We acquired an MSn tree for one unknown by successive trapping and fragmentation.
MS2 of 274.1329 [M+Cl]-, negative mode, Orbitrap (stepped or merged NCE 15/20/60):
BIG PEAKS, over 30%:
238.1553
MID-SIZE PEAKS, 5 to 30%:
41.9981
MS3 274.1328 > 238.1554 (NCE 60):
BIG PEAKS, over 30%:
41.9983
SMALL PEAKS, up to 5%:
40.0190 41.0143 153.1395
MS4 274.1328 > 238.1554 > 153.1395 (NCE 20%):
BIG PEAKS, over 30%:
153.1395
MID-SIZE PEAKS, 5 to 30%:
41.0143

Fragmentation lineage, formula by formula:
C12H21ClN3O2- -(ClH)-> C12H20N3O2-
1. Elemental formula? C12H21N3O2
2. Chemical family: Organoheterocyclic compounds > Diazines > Pyrimidines and pyrimidine derivatives
3. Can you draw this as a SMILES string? CCCCCCCCNc1cc(=O)[nH]c(=O)[nH]1
